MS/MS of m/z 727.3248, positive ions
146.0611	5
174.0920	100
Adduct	[2M+H]+
Neutral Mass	363.1583
Formula	C21H21N3O3
Name	2-oxo-N-[1-(2-oxo-1,2,3,4-tetrahydroquinolin-6-yl)ethyl]-1,2,3,4-tetrahydroquinoline-4-carboxamide
Smiles	c1cccc2c1C(C(=O)NC(C)c1ccc3c(c1)CCC(=O)N3)CC(=O)N2
Instrument	Bruker timsTOF Pro 2
Collision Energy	60 eV
Ccs	252.6
